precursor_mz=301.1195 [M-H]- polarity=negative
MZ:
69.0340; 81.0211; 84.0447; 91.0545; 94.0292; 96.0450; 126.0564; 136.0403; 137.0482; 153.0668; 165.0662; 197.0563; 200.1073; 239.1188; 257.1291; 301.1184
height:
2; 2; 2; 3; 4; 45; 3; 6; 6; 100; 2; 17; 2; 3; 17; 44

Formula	C16H18N2O4
Fragments	257.1291 C15H17N2O2-; 197.0563 C8H9N2O4-; 153.0668 C7H9N2O2-; 137.0482 C7H7NO2-; 136.0403 C7H6NO2-; 126.0564 C6H8NO2-; 96.0450 C5H6NO-; 94.0292 C5H4NO-
Smiles	Cc1noc(C)c1C(=O)N(CCc1ccccc1)CC(=O)O
Instrument	Bruker timsTOF Pro 2
Collision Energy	stepped 20/40/60 eV
Ccs	174.4
